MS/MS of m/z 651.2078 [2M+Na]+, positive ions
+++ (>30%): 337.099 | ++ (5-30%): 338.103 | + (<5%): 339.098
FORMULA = C17H18N2O2S
INSTRUMENT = Bruker timsTOF Pro 2
COLLISION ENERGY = 40 eV
CCS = 245.5
